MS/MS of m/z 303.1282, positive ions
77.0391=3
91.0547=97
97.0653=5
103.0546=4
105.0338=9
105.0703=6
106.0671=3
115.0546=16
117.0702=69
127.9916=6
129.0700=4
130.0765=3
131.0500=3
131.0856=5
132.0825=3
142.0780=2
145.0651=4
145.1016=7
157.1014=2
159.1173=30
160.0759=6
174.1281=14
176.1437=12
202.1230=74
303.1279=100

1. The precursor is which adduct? [M+H]+
2. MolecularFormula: C15H18N4OS
3. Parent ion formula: C15H19N4OS+
4. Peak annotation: 202.1230 C13H16NO+; 117.0702 C9H9+; 91.0547 C7H7+
5. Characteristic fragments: 91.0547 = benzyl/tropylium
6. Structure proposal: CC1(C)CC(c2ccccc2)N(C(=O)Nc2cnns2)C1
7. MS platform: Bruker timsTOF Pro 2
8. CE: stepped 20/40/60 eV
9. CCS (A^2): 170.5
